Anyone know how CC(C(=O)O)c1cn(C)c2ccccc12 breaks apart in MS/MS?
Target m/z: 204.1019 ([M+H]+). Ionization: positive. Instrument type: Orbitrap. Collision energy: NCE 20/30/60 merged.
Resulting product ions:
# > 30 %
158.096 [C11H12N+] 143.073 [C10H9N+]
# 5–30 %
204.102 [C12H14NO2+] 130.065 [C9H8N+] 131.073 [C9H9N+]
# ≤ 5 %
115.054 [C9H7+] 91.054 144.081 [C10H10N+] 117.070 117.057 [C8H7N+] 157.089 [C11H11N+]
